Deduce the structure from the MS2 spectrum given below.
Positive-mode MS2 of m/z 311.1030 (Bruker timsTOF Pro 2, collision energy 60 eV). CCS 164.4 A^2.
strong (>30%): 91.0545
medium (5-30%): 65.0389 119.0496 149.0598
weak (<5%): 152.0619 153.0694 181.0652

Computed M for [M+H]+: 311.1030 - 1.0073 = 310.0957
Taking C17H14N2O4 from the 59 candidates at 10 ppm (+1.2 ppm error, RDBE 12).
Annotated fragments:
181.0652 C13H9O+, loss of C4H6N2O3
149.0598 C9H9O2+, loss of C8H6N2O2
119.0496 C8H7O+, loss of C9H8N2O3
91.0545 C7H7+, loss of C10H8N2O4; benzyl/tropylium
65.0389 C5H5+, loss of C12H10N2O4
Conclusion: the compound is o1cnnc1-c1ccccc1OCc1ccccc1C(=O)OC, formula C17H14N2O4.
